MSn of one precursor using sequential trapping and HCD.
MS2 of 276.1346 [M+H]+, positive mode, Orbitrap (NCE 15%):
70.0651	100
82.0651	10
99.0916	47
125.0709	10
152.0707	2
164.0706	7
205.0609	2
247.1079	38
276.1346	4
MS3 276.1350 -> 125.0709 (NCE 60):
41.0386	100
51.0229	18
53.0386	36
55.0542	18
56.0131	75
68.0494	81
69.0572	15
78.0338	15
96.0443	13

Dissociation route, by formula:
C14H18N3O3+ -(C8H9NO2)-> C6H9N2O+
1. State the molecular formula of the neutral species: C14H17N3O3
2. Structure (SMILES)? O=C(Nc1cccc2c1OCCO2)NC1C2CNCC21
